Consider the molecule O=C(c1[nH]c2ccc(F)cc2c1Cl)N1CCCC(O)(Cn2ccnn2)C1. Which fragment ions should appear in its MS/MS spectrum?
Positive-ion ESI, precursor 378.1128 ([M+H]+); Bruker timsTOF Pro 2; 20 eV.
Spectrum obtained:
s over 30% at m/z 96.0813 [C6H10N+], 183.1248, 209.1041 [C9H13N4O2+], 378.1139 [C17H18ClFN5O2+].
m 5 to 30% at m/z 155.1183, 195.9968 [C9H4ClFNO+], 279.0706 [C14H13ClFN2O+].
